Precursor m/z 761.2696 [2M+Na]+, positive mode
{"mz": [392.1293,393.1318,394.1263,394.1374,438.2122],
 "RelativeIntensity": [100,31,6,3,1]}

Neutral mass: 369.1399. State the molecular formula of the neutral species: C21H23NO3S. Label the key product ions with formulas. 392.1293 C21H23NNaO3S+. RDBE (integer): 11. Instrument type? Bruker timsTOF Pro 2. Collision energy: 20/40/60 eV combined.
